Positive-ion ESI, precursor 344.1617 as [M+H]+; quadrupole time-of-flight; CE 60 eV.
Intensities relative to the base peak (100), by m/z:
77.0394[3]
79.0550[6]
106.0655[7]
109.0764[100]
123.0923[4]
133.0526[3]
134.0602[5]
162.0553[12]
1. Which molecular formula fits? C18H21N3O4
2. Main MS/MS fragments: 162.0553 C9H8NO2+; 134.0602 C8H8NO+; 109.0764 C6H9N2+; 106.0655 C7H8N+; 79.0550 C6H7+
3. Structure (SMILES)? COC(=O)c1cccc2c1OCCN2C(=O)CCc1cnn(C)c1C
4. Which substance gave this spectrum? methyl 4-[3-(1,5-dimethyl-1H-pyrazol-4-yl)propanoyl]-3,4-dihydro-2H-1,4-benzoxazine-8-carboxylate
